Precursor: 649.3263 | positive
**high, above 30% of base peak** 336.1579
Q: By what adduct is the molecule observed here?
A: [2M+Na]+
Q: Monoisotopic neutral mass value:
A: 313.1678
Q: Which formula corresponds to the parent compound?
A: C19H23NO3
Q: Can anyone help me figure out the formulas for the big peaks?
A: 336.1579 C19H23NNaO3+
Q: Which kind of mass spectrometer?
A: Bruker timsTOF Pro 2
Q: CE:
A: 40 eV
Q: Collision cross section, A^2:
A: 242.5
